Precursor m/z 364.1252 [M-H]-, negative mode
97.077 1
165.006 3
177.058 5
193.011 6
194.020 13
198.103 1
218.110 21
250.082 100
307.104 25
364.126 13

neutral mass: 365.1322
candidate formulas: C17H24N3O2PS (-0.6 ppm), C16H20FN5O2S (+0.8 ppm), C24H16FN3 (-1.0 ppm), C20H25Cl2NO (+3.2 ppm), C12H20FN5O7 (-6.0 ppm); 87 CHNOPSFCl formulas within 10 ppm
formula: C16H20FN5O2S
fragments: 307.104 C14H16FN4OS-; 250.082 C12H13FN3S-; 218.110 C12H13FN3-; 194.020 C8H5FN3S-
smiles: CNC(=O)NC(=O)CSc1nnc(-c2ccccc2F)n1CC(C)C
instrument: Bruker timsTOF Pro 2
collision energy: stepped 20/40/60 eV
ccs: 181.2
